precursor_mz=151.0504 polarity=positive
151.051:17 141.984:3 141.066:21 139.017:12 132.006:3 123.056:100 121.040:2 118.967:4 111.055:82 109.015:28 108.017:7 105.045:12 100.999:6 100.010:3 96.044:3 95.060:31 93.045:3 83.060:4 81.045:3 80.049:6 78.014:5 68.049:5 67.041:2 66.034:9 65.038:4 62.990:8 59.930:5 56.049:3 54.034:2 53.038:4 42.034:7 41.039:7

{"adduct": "[M+H-H2O]+", "formula": "C7H8N2O3", "groups": "carboxylic acid", "smiles": "Cc1ccc(=O)n(CC(=O)O)n1", "instrument": "Orbitrap ID-X, MSn scans merged into one pseudo-MS2", "collision_energy": "merged NCE 15/20/40/60"}
